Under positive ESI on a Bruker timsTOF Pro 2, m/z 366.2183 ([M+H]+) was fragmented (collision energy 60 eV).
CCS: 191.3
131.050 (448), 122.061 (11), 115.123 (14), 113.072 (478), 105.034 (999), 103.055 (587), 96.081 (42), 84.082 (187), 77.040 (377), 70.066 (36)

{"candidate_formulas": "C22H27N3O2 (+1.9 ppm), C14H28F5N3O2 (+2.3 ppm), C20H32NO3P (-2.6 ppm), C17H28ClN7 (+4.2 ppm), C19H28F5N (-8.7 ppm); 35 CHNOPSFCl formulas within 10 ppm", "formula": "C22H27N3O2", "fragments": "113.072 C5H9N2O+; 105.034 C7H5O+; 103.055 C8H7+", "diagnostic_ions": "105.034 = benzoyl; 84.082 = tetrahydropyridinium (piperidine type); 77.040 = phenyl", "rdbe": "11", "smiles": "CNC1CCN(C(=O)CC(NC(=O)c2ccccc2)c2ccccc2)CC1", "name": "N-{3-[4-(methylamino)piperidin-1-yl]-3-oxo-1-phenylpropyl}benzamide"}
